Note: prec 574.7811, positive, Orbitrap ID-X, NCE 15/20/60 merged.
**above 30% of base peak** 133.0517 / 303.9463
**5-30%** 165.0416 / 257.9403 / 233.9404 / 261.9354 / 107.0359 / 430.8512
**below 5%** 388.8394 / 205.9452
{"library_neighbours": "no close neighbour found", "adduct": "[M+NH4]+", "formula": "C9H6I3NO3", "precursor_ion": "C9H10I3N2O3+", "fragments": "430.8512 C9H7I2NO3+; 388.8394 C7H5I2NO2+; 303.9463 C9H7INO3+; 257.9403 C8H5INO+", "smiles": "CC(=O)Nc1c(I)cc(I)c(C(=O)O)c1I", "name": "Acetrizoic acid"}
